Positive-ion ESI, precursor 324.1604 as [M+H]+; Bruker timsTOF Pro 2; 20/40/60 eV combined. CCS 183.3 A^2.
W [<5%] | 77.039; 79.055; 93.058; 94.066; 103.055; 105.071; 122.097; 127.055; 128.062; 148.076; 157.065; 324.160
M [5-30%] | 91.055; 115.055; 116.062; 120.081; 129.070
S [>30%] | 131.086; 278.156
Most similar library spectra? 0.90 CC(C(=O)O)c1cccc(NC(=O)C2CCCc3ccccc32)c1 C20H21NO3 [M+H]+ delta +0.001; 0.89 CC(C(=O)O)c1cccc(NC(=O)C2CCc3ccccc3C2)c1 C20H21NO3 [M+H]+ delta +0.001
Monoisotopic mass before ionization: 323.1521
Predicted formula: C20H21NO3
Which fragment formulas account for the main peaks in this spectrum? 278.156 C19H20NO+, 131.086 C10H11+, 91.055 C7H7+
Key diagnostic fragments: 91.055 = benzyl/tropylium
2D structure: CC(C(=O)O)c1cccc(NC(=O)Cc2ccc3c(c2)CCC3)c1
